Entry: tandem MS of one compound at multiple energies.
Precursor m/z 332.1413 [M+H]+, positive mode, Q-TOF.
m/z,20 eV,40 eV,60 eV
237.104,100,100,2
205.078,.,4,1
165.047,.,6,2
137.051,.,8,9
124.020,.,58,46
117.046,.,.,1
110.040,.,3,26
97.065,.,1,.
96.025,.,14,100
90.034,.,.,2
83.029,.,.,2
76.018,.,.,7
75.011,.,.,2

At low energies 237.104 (C12H14FN2O2+) dominates the spectrum; 96.025 (C5H3FN+) does so at high energies.
1. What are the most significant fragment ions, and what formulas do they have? 237.104 C12H14FN2O2+; 124.020 C6H3FNO+; 96.025 C5H3FN+
2. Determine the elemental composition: C17H18FN3O3
3. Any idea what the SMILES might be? COC1CC(COc2cccnc2)N(C(=O)c2cncc(F)c2)C1
4. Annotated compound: 3-fluoro-5-[(2S,4R)-4-methoxy-2-[(pyridin-3-yloxy)methyl]pyrrolidine-1-carbonyl]pyridine
